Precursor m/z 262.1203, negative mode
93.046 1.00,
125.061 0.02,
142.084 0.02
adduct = [M-H]-
neutral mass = 263.1270
candidate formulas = C13H17N3O3 (+2.2 ppm), C7H18N7O2P (+6.1 ppm), C11H14FN7 (-7.2 ppm), C13H17F4N (-8.1 ppm); 11 CHNOPSFCl formulas within 10 ppm
formula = C13H17N3O3
fragments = 93.046 C5H5N2-
smiles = N(C(=O)Nc1cccnc1)C1CCC(C(=O)O)CC1
instrument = Bruker timsTOF Pro 2
collision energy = 40 eV
ccs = 164.6
